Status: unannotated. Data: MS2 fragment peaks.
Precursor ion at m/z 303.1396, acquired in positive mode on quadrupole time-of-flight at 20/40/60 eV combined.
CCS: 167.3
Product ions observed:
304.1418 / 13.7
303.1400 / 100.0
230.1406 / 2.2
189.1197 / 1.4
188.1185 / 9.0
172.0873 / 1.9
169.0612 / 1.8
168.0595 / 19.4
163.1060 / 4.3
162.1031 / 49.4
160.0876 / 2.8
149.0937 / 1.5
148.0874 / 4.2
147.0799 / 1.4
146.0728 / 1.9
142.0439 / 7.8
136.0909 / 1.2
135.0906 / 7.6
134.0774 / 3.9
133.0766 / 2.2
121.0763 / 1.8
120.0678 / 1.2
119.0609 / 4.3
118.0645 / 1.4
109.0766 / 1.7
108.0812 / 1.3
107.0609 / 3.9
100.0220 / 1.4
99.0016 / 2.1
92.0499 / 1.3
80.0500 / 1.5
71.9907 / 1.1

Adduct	[M+H]+
Formula	C14H18N6S
Smiles	Cc1nnc(N2CCN(c3ncnc4c3CCC4)CC2)s1
